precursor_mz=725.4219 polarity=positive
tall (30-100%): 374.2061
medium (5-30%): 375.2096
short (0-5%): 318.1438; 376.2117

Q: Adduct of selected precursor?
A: [2M+Na]+
Q: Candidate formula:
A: C18H29N3O4
Q: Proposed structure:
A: CC(C)(C)c1noc(CCCC(=O)N2CCCC(CCC(=O)O)C2)n1
Q: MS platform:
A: Bruker timsTOF Pro 2
Q: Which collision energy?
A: 40 eV
Q: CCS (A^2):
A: 258.1
